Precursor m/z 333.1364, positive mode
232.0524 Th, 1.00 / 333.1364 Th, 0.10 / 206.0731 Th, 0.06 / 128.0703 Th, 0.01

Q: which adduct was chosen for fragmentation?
[M+H]+
Molecular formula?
C18H21ClN2O2
Annotate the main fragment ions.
232.0524 C13H11ClNO+, 206.0731 C12H13ClN+
From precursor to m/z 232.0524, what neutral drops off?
C5H11NO
Number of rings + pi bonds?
9
Identify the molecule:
4-(4-CHLOROPHENYL)-1-ETHYL-N-[(OXOLAN-2-YL)METHYL]-1H-PYRROLE-2-CARBOXAMIDE
Tentative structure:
C1COC(CNC(=O)c2cc(-c3ccc(Cl)cc3)cn2CC)C1
Which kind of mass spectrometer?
Orbitrap ID-X
Collision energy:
NCE 20%
